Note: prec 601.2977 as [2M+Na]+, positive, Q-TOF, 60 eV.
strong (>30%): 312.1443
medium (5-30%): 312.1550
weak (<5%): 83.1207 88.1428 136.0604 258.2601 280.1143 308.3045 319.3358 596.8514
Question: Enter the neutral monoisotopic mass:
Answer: 289.1539
Question: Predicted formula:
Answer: C14H19N5O2
Question: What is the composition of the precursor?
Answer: C28H38N10NaO4+
Question: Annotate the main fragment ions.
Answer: 312.1443 C14H19N5NaO2+
